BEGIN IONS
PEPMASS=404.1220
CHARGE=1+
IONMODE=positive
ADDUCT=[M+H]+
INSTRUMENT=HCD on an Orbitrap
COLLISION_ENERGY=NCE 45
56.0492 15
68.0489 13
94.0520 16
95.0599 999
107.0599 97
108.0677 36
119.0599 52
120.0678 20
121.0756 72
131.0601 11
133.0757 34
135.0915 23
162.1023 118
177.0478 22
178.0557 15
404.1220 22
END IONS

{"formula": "C18H21N5O2S2", "rdbe": "11", "smiles": "CCn1nccc1-c1csc(S(=O)(=O)N2CCN(c3ccccn3)CC2)c1", "name": "1-{[4-(1-ETHYL-1H-PYRAZOL-5-YL)THIOPHEN-2-YL]SULFONYL}-4-(PYRIDIN-2-YL)PIPERAZINE"}
